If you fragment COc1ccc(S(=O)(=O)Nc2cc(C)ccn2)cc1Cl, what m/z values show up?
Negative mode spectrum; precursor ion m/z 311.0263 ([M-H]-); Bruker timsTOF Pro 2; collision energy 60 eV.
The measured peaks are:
107.0613: 1.00 "C6H7N2-"
125.9879: 0.49 "C6H3ClO-"
105.0454: 0.45 "C6H5N2-"
231.0328: 0.45
151.9899: 0.30
191.0125: 0.23
205.0302: 0.15
105.0480: 0.11
140.9982: 0.06
231.0448: 0.06
89.0267: 0.04
204.0222: 0.04
131.0367: 0.04
80.0517: 0.04 "C5H6N-"
141.9818: 0.03
164.9976: 0.03
165.0014: 0.03
192.0233: 0.03
